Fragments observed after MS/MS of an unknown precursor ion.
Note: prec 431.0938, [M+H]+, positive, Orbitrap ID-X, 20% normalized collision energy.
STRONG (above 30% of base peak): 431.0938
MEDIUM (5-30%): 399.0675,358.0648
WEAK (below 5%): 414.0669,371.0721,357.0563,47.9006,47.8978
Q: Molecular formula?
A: C20H19ClN4O3S
Q: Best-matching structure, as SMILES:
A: s1c(CO)c(C)c2c1-n1c(C)nnc1C(CC(=O)OC)N=C2c1ccc(Cl)cc1
